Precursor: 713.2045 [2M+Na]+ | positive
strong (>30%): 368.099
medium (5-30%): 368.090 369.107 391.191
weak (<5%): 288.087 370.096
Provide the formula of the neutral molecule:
C18H14F3N3O
MS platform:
Bruker timsTOF Pro 2
CE:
60 eV
CCS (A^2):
246.2
